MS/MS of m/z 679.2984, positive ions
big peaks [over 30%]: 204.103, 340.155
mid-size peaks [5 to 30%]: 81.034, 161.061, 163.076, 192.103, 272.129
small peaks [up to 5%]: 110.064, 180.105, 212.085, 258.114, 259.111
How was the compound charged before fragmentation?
[2M+H]+
Uncharged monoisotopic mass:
339.1471
Chemical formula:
C20H21NO4
Write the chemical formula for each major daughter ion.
340.155 C20H22NO4+, 204.103 C12H14NO2+, 81.034 C5H5O+
Report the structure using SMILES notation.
Cc1cccc(OCC(=O)N(Cc2ccco2)Cc2ccco2)c1C
MS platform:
Bruker timsTOF Pro 2
Collision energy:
40 eV
CCS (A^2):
253.2
